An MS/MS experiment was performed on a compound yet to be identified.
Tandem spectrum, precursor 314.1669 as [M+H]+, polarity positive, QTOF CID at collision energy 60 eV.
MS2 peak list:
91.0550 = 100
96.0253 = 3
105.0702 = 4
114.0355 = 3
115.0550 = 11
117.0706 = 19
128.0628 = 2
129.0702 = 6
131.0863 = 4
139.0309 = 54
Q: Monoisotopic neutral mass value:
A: 313.1590
Q: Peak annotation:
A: 139.0309 C6H4FN2O+; 129.0702 C10H9+; 105.0702 C8H9+; 96.0253 C5H3FN+
Q: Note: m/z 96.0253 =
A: C5H3FN+
Q: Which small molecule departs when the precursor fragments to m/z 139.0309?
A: C12H17N
Q: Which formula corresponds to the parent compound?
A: C18H20FN3O
Q: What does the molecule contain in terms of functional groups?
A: urea, benzene ring, pyridine, piperidine, aryl fluoride
Q: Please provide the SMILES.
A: O=C(Nc1ccncc1F)N1CCC(Cc2ccccc2)CC1
